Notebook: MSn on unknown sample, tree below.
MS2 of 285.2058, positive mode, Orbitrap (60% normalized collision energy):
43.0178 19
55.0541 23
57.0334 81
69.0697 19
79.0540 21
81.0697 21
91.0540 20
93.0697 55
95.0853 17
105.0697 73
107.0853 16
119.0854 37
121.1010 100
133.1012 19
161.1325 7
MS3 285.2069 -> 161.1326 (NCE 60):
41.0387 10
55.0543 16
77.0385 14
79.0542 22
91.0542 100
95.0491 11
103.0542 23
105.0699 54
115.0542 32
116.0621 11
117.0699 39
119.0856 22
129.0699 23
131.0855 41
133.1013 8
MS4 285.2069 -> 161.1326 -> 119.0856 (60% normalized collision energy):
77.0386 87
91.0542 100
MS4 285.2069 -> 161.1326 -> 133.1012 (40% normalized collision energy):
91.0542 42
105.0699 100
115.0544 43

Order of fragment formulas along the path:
C16H29O4+ -(C4H12O4)-> C12H17+ -(C3H6)-> C9H11+
C16H29O4+ -(C4H12O4)-> C12H17+ -(C2H4)-> C10H13+
Adduct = [M+H]+
Formula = C16H28O4
Smiles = CCCCCCC1OC23OC1CCC2CCC(O)C3O
